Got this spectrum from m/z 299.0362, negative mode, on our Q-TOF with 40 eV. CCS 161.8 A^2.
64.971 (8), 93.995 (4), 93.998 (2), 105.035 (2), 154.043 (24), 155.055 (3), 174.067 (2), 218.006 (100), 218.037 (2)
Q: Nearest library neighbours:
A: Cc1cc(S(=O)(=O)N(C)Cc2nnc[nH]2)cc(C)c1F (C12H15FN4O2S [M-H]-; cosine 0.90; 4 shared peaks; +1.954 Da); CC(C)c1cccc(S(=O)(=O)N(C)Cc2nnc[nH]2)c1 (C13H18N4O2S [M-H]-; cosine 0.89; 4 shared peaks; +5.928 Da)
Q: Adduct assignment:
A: [M-H]-
Q: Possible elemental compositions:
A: C9H9FN6O3S (-2.0 ppm), C11H13ClN4O2S (-4.3 ppm), C14H9ClN4O2 (+6.9 ppm); 70 CHNOPSFCl formulas within 10 ppm
Q: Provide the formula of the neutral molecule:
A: C11H13ClN4O2S
Q: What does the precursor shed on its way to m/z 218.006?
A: C3H3N3
Q: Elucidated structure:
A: Cc1cccc(S(=O)(=O)N(C)Cc2nnc[nH]2)c1Cl
Q: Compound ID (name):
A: 2-chloro-N,3-dimethyl-N-[(4H-1,2,4-triazol-3-yl)methyl]benzene-1-sulfonamide
